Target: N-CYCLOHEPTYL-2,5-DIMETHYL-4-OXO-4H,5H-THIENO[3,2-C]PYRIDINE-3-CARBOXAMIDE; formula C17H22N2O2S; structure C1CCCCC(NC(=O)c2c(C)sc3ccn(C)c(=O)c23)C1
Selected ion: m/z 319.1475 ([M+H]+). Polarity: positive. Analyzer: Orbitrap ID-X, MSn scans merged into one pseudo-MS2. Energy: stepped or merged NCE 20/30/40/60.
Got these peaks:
(206.027, 100)
(205.043, 77)
(178.032, 60)
(224.038, 29)
(117.057, 14)
(190.019, 11)
(319.147, 10)
(149.029, 8)
(136.021, 7)
(135.014, 7)
(106.065, 6)
(109.011, 5)
(164.016, 5)
(150.037, 5)
(79.054, 5)
(148.021, 5)
(161.017, 4)
(134.060, 4)
(65.038, 4)
(145.052, 4)
